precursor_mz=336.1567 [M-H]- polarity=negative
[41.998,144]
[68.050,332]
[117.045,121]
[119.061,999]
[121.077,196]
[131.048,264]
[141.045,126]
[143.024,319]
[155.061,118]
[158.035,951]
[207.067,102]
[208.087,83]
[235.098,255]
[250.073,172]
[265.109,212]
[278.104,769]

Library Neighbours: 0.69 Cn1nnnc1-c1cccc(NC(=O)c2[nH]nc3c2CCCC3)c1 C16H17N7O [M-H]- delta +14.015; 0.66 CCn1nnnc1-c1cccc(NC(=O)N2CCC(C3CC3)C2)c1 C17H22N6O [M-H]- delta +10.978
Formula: C17H19N7O
Fragments: 208.087 C13H10N3-; 131.048 C7H5N3-; 121.077 C7H9N2-; 119.061 C7H7N2-; 117.045 C7H5N2-; 41.998 CNO-
Diagnostic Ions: 41.998 = cyanate
Smiles: CCn1nnnc1-c1cccc(NC(=O)c2cnc3n2CCCC3)c1
Instrument: Orbitrap ID-X
Collision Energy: NCE 60
